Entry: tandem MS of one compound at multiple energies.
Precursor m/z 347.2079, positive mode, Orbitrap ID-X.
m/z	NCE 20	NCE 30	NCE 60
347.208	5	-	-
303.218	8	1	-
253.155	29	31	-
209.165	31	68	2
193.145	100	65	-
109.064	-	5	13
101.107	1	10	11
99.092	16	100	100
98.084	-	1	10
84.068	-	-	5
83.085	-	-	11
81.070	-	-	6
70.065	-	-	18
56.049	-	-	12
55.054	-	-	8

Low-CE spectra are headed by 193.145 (C10H17N4+); high-CE spectra are headed by 99.092 (C5H11N2+).
Which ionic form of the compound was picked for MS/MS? [M+H]+
Fragment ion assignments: 253.155 C13H21N2O3+; 209.165 C12H21N2O+; 193.145 C10H17N4+; 109.064 C7H9O+; 101.107 C5H13N2+; 99.092 C5H11N2+; 83.085 C6H11+; 70.065 C4H8N+
State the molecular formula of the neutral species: C18H26N4O3
Enter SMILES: O=C(O)C(C(=O)N1CCN(CCc2cnccn2)CC1)C1CCCC1
